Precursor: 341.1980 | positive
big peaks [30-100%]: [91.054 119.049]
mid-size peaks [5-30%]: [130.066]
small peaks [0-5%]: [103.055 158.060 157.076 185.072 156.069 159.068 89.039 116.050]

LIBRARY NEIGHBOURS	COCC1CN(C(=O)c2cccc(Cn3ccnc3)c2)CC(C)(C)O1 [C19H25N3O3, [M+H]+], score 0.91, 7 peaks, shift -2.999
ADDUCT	[M+H]+
NEUTRAL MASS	340.1899
CANDIDATE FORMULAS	C19H24N4O2 (+2.3 ppm), C18H28O6 (+6.3 ppm), C16H30F2O3S (+6.9 ppm), C13H29ClN4O4 (+8.8 ppm); 37 CHNOPSFCl formulas within 10 ppm
FORMULA	C19H24N4O2
DIAGNOSTIC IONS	91.054 = benzyl/tropylium
SMILES	CC(=O)N(C)C1CCN(C(=O)c2cccc(Cn3ccnc3)c2)CC1
INSTRUMENT	Bruker timsTOF Pro 2
COLLISION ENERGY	60 eV
CCS	178.6
